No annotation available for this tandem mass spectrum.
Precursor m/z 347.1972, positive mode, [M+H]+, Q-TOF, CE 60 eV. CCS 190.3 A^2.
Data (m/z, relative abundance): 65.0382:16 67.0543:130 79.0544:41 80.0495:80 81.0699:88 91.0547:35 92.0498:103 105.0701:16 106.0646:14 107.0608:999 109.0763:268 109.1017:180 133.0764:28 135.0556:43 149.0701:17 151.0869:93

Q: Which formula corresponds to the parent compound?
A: C19H26N2O4
Q: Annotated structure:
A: CC(=O)Nc1ccc(NC(=O)C(C)(CC(=O)O)C2CCCCC2)cc1
